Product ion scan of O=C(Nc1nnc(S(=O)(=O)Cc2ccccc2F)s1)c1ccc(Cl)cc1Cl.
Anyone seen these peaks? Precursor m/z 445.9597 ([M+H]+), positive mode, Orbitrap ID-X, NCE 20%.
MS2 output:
LARGE (> 30 %): 109.045 [C7H6F+]	172.956 [C7H3Cl2O+]	381.998 | MEDIUM (5–30 %): 361.992	445.960 [C16H11Cl2FN3O3S2+] | SMALL (≤ 5 %): 136.056
